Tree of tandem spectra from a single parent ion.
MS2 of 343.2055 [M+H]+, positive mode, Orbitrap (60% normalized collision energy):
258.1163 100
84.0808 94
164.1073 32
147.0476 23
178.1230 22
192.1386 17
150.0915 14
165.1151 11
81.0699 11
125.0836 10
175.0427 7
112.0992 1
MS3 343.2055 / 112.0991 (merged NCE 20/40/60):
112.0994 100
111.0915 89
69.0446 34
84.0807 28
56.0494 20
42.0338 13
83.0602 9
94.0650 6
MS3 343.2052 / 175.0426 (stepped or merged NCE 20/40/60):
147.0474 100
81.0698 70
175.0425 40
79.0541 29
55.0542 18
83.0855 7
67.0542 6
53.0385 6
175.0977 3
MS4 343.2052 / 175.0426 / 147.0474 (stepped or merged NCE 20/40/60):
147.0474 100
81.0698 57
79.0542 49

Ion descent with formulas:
C17H31N2O3S+, minus C11H19O3S gives C6H12N2+
C17H31N2O3S+, minus C10H20N2 gives C7H11O3S+, minus CO gives C6H11O2S+
formula	C17H30N2O3S
smiles	O=C(CC1CCCS(=O)(=O)C1)N1CCCC1CN1CCCCC1
